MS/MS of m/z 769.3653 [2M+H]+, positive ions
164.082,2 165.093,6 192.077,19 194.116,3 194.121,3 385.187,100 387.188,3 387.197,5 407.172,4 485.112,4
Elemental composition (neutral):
C20H24N4O4
Predicted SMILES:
COc1ccc(CCN2CC(C(=O)Nc3ccc(N)nc3)CC2=O)cc1OC
Instrument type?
Bruker timsTOF Pro 2
Collision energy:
20/40/60 eV combined
Collision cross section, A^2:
256.1
